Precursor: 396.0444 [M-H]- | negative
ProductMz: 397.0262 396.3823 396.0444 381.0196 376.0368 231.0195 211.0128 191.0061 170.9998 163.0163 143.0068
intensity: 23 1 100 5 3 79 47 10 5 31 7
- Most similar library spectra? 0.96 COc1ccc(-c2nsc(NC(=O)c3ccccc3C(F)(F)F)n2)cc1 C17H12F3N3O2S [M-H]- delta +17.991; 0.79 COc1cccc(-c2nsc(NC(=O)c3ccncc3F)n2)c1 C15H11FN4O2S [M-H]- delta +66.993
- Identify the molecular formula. C17H11F4N3O2S
- What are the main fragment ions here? 381.0196 C16H7F4N3O2S-
- What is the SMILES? COc1ccc(-c2nsc(NC(=O)c3ccc(F)cc3C(F)(F)F)n2)cc1
- Instrument: Bruker timsTOF Pro 2
- Which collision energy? stepped 20/40/60 eV
- Collision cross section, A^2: 187.8
